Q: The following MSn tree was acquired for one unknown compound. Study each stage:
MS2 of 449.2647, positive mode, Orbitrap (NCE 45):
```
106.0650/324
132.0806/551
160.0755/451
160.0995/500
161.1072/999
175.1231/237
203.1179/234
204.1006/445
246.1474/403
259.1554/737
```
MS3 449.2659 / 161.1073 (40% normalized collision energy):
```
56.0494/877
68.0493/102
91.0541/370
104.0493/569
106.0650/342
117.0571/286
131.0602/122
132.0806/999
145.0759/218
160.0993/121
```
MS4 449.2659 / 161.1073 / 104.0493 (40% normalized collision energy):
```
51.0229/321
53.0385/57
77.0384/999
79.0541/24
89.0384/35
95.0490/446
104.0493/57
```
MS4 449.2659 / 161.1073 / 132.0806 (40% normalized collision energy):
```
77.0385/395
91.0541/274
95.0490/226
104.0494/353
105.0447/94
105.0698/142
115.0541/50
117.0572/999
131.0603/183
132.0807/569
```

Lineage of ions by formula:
C25H33N6O2+, minus C15H20N4O2 gives C10H13N2+, minus C3H7N gives C7H6N+
C25H33N6O2+, minus C15H20N4O2 gives C10H13N2+, minus CH3N gives C9H10N+
Question: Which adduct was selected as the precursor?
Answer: [M+H]+
Question: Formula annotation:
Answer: C25H32N6O2
Question: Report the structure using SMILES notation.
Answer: c1cccc(N2CCN(C(=O)COc3cc(C(C)(C)C)nn3-c3nc(C)cc(C)n3)CC2)c1
